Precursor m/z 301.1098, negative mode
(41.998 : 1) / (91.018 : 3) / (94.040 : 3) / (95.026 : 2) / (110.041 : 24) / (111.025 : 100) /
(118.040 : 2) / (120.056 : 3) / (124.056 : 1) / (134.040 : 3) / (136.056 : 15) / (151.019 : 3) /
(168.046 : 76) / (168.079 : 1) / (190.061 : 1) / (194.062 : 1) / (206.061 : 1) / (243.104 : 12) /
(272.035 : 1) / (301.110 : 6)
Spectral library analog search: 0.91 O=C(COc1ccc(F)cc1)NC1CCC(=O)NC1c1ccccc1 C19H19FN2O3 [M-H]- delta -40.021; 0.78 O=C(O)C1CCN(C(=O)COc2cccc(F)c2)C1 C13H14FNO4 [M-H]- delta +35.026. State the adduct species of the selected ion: [M-H]-. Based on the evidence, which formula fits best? C15H15FN4O2. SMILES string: O=C(COc1ccc(F)cc1)NC1CN(c2cnccn2)C1. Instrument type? Orbitrap ID-X. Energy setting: NCE 20/30/60 merged.
